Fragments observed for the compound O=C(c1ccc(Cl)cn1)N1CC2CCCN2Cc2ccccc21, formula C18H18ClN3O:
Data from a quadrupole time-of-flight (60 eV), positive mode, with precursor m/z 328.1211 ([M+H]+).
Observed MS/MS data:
> 30 %: 111.9954. 5–30 %: 76.0189; 91.0549; 118.0655; 126.0112; 130.0657; 131.0731; 139.9905; 144.0805; 145.0793; 156.0814; 157.0878. ≤ 5 %: 82.0658; 84.0810; 106.0658; 143.0734.
